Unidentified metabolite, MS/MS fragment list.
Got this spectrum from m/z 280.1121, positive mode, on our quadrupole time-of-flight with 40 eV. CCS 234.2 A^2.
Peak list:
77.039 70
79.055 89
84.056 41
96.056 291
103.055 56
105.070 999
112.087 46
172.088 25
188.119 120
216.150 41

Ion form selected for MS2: [M+H]+
Composition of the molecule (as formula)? C13H17N3O2S
Propose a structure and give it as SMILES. CCn1c(C)nnc1S(=O)(=O)Cc1ccc(C)cc1
